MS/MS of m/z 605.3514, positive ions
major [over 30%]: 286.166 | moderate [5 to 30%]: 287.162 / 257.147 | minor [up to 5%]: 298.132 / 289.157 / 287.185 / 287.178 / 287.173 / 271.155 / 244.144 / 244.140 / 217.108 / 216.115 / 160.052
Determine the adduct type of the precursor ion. [2M+Na]+
Molecular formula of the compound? C13H21N7O
Putative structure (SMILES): Cc1cc(C(=O)NCC(C)c2nnn[nH]2)nn1C(C)(C)C
MS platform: Bruker timsTOF Pro 2
Collision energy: 60 eV
Collision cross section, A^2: 254.3
